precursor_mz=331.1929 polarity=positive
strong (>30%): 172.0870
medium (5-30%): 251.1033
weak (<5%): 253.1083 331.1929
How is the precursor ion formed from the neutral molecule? [M+H-H2O]+. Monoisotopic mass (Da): 348.1950. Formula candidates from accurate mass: C9H27F2N8O2P (-0.2 ppm), C18H33FOS2 (+1.4 ppm), C21H24N4O (+3.4 ppm), C17H29FO6 (+3.9 ppm), C11H22F2N10O (+4.5 ppm); 18 CHNOPSFCl formulas within 5 ppm. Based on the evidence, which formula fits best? C21H24N4O. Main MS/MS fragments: 172.0870 C10H10N3+. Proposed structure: Cn1cc(CNCC2(O)CCCc3ccccc32)c(-c2ccncc2)n1. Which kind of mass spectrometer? Orbitrap ID-X. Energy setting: 20% (normalized).
